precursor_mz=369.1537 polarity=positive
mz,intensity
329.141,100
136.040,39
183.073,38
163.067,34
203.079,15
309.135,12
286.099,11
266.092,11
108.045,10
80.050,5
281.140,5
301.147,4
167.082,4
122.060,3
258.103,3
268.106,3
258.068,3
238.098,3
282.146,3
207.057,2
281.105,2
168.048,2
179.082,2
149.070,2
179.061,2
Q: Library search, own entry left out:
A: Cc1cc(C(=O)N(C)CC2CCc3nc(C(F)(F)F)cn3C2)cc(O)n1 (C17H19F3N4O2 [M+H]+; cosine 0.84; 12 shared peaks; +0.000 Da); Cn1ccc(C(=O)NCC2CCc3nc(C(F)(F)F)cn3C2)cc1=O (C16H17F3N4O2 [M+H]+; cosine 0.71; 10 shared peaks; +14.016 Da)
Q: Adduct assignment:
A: [M+H]+
Q: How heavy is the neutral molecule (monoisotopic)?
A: 368.1460
Q: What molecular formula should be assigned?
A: C17H19F3N4O2
Q: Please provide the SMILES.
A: CN(CC1CCc2nc(C(F)(F)F)cn2C1)C(=O)c1ccn(C)c(=O)c1
Q: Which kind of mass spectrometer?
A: Bruker timsTOF Pro 2
Q: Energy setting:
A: 40 eV
Q: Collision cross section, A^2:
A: 173.0
